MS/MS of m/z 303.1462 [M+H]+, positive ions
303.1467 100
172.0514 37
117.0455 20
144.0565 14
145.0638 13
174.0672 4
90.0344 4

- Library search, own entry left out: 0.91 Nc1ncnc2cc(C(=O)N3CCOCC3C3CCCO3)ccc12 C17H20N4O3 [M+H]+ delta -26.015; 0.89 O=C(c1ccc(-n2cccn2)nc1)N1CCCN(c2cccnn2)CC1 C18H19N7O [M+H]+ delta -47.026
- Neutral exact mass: 302.1379
- Composition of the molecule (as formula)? C15H18N4O3
- Structure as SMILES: CC1COC(CO)CN1C(=O)c1ccc2c(N)ncnc2c1
- Compound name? [4-(4-aminoquinazoline-7-carbonyl)-5-methylmorpholin-2-yl]methanol
- MS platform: Bruker timsTOF Pro 2
- Energy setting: stepped 20/40/60 eV
- CCS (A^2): 172.7
